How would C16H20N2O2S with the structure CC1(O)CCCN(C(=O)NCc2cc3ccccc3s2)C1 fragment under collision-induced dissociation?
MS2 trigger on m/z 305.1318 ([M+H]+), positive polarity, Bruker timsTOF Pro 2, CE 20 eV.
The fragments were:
ions <- data.frame(mz = c(98.0971, 116.1077, 124.0765, 142.0871, 147.0273, 153.1031, 171.1138, 287.1224, 305.1331),
  height = c(100, 3, 43, 24, 31, 62, 4, 22, 11))
Collision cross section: 172.0
